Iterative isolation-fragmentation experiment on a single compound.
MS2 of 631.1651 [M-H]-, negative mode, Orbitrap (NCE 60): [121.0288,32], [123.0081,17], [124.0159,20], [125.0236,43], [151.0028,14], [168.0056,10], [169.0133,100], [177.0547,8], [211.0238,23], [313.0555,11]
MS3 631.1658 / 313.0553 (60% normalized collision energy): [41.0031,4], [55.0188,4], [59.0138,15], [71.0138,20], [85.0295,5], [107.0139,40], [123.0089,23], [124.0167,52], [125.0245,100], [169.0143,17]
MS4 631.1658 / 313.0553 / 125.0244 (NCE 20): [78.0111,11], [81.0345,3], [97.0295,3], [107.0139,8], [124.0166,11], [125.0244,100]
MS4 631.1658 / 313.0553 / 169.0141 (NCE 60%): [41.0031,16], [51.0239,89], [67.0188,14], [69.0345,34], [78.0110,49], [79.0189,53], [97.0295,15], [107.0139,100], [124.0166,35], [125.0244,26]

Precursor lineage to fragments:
C30H31O15-, minus C17H18O6 gives C13H13O9-, minus C7H8O6 gives C6H5O3-
C30H31O15-, minus C17H18O6 gives C13H13O9-, minus C6H8O4 gives C7H5O5-
formula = C30H32O15
class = Lipids and lipid-like molecules / Prenol lipids
smiles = CC12CC3(O)OC(O1)C1(COC(=O)c4ccccc4)C3CC21OC1OC(COC(=O)c2cc(O)c(O)c(O)c2)C(O)C(O)C1O
name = galloylpaeoniflorin
